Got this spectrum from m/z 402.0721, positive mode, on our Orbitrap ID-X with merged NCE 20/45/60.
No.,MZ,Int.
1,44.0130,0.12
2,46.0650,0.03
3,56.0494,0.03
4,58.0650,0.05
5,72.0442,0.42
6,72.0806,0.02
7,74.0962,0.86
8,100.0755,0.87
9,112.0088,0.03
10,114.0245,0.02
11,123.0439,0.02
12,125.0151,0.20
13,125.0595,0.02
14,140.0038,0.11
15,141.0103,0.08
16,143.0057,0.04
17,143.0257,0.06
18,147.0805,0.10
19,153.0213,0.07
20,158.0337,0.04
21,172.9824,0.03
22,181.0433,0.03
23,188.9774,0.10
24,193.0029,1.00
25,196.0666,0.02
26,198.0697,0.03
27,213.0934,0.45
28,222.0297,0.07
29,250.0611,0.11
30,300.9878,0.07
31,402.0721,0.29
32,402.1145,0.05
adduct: [M+H]+
formula: C16H20ClN3O3S2
smiles: CCN(CC)C(=O)Cc1csc(NS(=O)(=O)c2cccc(Cl)c2C)n1
